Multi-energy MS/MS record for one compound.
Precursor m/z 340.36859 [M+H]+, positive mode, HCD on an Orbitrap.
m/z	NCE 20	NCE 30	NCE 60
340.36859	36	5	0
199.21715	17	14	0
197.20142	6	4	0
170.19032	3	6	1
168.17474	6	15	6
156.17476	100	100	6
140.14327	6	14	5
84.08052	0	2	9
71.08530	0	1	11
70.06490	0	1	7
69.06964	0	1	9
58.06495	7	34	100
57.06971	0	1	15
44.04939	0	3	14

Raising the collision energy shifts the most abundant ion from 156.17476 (C10H22N+) to 58.06495 (C3H8N+).
Assigned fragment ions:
199.21715 C12H27N2+, 168.17474 C11H22N+, 156.17476 C10H22N+, 140.14327 C9H18N+, 71.08530 C5H11+, 58.06495 C3H8N+, 57.06971 C4H9+, 44.04939 C2H6N+
Predicted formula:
C21H45N3
Which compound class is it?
Organoheterocyclic compounds > Diazinanes
Translate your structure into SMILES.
CCCCC(CC)CN1CN(CC(CC)CCCC)CC(C)(N)C1
Library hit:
hexetidine
